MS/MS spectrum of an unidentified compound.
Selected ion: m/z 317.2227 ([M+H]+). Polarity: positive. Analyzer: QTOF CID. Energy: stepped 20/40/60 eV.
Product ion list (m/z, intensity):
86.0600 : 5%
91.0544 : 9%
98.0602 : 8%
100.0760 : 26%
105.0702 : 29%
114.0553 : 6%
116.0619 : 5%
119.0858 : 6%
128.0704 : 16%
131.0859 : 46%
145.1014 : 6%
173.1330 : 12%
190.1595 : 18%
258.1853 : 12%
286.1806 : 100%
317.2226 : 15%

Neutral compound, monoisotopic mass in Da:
316.2151
What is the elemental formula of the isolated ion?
C19H29N2O2+
Annotate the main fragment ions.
286.1806 C18H24NO2+; 190.1595 C13H20N+; 131.0859 C10H11+; 105.0702 C8H9+; 100.0760 C5H10NO+
Which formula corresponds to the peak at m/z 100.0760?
C5H10NO+
List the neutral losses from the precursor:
CH5N (methylamine) to 286.1806
Fingerprint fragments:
91.0544 = benzyl/tropylium
Elemental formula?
C19H28N2O2
Q: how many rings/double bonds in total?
7
Functional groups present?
amide, benzene ring, pyrrolidine
What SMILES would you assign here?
CCC1C(c2ccc(C)cc2)CCN1C(=O)CCCC(=O)NC
